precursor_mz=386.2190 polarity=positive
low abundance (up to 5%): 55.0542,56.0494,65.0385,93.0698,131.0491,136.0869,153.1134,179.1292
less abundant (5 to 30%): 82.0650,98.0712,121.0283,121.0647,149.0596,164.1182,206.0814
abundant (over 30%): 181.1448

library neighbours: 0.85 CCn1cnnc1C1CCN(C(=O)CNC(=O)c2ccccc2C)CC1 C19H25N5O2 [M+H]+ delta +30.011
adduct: [M+H]+
candidate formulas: C20H27N5O3 (+0.9 ppm), C13H33ClN7O2P (-1.2 ppm), C19H32ClN3O3 (-3.9 ppm); 25 CHNOPSFCl formulas within 5 ppm
formula: C20H27N5O3
smiles: CCOc1ccccc1C(=O)NCC(=O)N1CCC(c2nncn2CC)CC1
instrument: Orbitrap ID-X, MSn scans merged into one pseudo-MS2
collision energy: merged NCE 20/30/40/60
